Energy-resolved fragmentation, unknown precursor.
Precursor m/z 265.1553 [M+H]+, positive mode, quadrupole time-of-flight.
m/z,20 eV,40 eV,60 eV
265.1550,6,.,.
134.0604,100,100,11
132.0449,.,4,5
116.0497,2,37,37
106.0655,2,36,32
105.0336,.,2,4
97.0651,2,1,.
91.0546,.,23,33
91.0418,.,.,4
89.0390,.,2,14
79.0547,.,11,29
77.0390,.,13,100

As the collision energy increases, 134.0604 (C8H8NO+) gives way to 77.0390 (C6H5+) as the dominant ion.
1. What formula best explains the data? C14H20N2O3
2. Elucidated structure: CNc1ccccc1C(=O)NCC1(O)CCOC1C
